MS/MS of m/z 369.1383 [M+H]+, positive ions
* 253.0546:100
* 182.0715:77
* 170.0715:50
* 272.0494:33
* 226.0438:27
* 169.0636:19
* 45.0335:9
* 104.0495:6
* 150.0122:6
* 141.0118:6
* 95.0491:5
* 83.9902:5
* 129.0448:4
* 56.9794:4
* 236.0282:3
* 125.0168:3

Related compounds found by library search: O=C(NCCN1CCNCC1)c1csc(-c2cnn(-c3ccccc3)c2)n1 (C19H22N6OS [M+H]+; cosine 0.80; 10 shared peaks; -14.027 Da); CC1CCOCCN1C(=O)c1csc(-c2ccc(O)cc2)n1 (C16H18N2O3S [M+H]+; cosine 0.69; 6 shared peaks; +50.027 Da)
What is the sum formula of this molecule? C19H20N4O2S
Product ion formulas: 272.0494 C13H10N3O2S+; 253.0546 C13H9N4S+; 226.0438 C12H8N3S+; 150.0122 C6H4N3S+; 141.0118 C5H5N2OS+; 95.0491 C6H7O+; 83.9902 C3H2NS+; 45.0335 C2H5O+
Which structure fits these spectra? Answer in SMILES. s1cc(C(=O)N2CCOCC2(C)C)nc1-c1cnn(-c2ccccc2)c1
Instrument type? Orbitrap ID-X
Energy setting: NCE 60%
